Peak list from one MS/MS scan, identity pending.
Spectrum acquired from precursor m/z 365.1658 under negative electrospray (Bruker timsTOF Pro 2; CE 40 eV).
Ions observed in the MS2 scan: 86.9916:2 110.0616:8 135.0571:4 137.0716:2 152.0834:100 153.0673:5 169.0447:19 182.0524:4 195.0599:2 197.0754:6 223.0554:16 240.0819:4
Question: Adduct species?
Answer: [M-H]-
Question: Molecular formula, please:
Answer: C17H26N4O3S
Question: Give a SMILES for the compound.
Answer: CCCc1cc(O)nc(SC(C)C(=O)NC(=O)NC2CCCCC2)n1
Question: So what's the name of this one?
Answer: 1-cyclohexyl-3-{2-[(4-hydroxy-6-propylpyrimidin-2-yl)sulfanyl]propanoyl}urea
